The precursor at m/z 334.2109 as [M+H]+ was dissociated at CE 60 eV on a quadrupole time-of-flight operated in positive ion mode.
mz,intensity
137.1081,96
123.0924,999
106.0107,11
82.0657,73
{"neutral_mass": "333.2028", "precursor_ion": "C16H27F3N3O+", "fragments": "82.0657 C5H8N+", "formula": "C16H26F3N3O", "rdbe": "4", "smiles": "Cc1nn(C)c(C)c1CCC(=O)N(CC(C)(C)C)CC(F)(F)F"}
